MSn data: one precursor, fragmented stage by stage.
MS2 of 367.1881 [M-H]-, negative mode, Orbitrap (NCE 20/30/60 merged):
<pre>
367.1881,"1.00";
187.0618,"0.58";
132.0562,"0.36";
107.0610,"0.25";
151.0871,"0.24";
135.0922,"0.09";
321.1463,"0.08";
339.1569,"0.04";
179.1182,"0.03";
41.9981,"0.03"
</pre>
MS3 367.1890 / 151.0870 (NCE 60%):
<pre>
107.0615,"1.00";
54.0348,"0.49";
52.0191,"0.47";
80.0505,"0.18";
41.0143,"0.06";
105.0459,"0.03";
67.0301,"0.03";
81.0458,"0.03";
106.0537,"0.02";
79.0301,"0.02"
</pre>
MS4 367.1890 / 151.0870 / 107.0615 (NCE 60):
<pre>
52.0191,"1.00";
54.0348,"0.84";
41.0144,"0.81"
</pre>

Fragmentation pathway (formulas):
C19H23N6O2-, minus C11H12N4O gives C8H11N2O-, minus C2H4O gives C6H7N2-
Formula: C19H24N6O2
Assigned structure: C(NC(=O)c1c2c(nn1CC)C(C)OC(C)C2)c1nnc2ccc(C)cn12
